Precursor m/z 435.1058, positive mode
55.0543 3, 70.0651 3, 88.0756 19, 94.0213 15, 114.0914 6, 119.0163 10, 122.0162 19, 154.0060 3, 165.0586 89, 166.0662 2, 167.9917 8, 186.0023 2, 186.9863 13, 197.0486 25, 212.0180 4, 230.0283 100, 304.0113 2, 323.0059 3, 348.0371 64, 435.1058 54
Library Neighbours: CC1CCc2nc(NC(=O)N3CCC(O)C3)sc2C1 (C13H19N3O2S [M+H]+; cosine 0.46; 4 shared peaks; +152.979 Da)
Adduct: [M+H]+
Neutral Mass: 434.0982
Formula: C17H23FN2O6S2
Neutral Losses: C4H9NO (morpholine) to 348.0371
Class: Benzene and substituted derivatives / Benzoic acids and derivatives
Smiles: O=C(NCCN1CCOCC1)c1cc(S(=O)(=O)C2CCS(=O)(=O)C2)ccc1F
Name: 5-[(1,1-dioxidotetrahydro-3-thienyl)sulfonyl]-2-fluoro-N-[2-(4-morpholinyl)ethyl]benzamide
Instrument: Orbitrap ID-X, MSn scans merged into one pseudo-MS2
Collision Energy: stepped or merged NCE 20/40/45/60
